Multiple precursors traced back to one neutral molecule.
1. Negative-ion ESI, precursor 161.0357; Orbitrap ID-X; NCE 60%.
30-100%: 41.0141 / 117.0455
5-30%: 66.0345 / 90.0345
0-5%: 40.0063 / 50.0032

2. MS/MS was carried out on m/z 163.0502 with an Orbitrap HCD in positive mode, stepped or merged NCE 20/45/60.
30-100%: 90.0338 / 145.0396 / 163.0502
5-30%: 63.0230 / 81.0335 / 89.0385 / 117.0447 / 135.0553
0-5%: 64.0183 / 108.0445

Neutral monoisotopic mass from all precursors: 162.0430 from 161.0357 as [M-H]-; 162.0429 from 163.0502 as [M+H]+.
Question: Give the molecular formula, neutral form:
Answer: C8H6N2O2
Question: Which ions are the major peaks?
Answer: from the [M-H]- precursor, 117.0455 C7H5N2-
Question: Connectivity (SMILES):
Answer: c1cccc2[nH]nc(C(=O)O)c12
Question: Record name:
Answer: Indazole-3-carboxylic acid
